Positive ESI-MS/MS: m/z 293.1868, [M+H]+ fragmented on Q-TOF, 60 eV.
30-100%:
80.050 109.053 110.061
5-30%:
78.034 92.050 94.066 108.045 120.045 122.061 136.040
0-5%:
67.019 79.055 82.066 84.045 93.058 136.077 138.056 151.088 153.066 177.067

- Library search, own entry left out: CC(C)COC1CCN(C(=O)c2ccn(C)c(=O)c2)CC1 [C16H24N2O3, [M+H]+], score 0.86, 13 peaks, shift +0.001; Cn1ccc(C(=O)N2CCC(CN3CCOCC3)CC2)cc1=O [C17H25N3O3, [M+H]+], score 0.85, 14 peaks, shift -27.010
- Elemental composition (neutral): C16H24N2O3
- Proposed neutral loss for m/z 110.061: C10H17NO2
- Annotation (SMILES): CCCOC1CCCN(C(=O)c2ccn(C)c(=O)c2)CC1
